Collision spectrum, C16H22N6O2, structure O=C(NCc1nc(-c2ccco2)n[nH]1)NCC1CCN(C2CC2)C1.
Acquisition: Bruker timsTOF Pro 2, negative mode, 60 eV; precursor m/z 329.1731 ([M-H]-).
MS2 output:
147.0437:999 163.0626:888[C7H7N4O-] 135.0679:810[C6H7N4-] 119.0487:196 105.0330:96 92.0149:92 79.0181:85[C5H3O-] 134.0368:71[C6H4N3O-] 118.0288:20
CCS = 181.4
